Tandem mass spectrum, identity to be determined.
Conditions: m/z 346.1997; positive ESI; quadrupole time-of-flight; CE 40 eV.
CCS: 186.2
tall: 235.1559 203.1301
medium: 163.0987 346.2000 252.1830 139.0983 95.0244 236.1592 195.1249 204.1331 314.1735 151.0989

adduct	[M+H]+
neutral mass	345.1913
precursor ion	C16H24N7O2+
fragments	235.1559 C12H19N4O+, 203.1301 C11H15N4+, 163.0987 C8H11N4+
formula	C16H23N7O2
rdbe	9
groups	amide, methoxy, pyrrolidine, pyrazole, pyrimidine
smiles	COC1CC(CNC(=O)c2cn[nH]c2)N(c2cc(N(C)C)ncn2)C1
